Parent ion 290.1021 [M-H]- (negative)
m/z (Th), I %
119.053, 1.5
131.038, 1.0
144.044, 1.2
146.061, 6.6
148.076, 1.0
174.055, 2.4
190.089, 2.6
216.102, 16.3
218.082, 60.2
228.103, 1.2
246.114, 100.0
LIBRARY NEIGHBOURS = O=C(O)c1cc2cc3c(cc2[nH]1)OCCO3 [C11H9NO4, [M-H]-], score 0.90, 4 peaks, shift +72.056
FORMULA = C15H17NO5
SMILES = O=C(NC(C(=O)O)c1ccc2c(c1)CCO2)C1CCCO1
NAME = 2-(2,3-dihydro-1-benzofuran-5-yl)-2-[(oxolan-2-yl)formamido]acetic acid
INSTRUMENT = Bruker timsTOF Pro 2
COLLISION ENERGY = stepped 20/40/60 eV
CCS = 174.8
